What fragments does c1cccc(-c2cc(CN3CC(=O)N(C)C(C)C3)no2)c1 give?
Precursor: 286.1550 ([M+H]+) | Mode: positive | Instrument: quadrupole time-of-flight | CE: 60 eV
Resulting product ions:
# m/z  Height
70.066  16
72.082  25
77.040  100
82.066  7
84.081  22
85.076  7
91.055  11
96.082  5
97.077  4
98.085  42
103.055  47
105.034  76
113.108  79
115.055  25
117.058  7
128.050  12
128.062  4
128.095  4
130.066  23
132.082  9
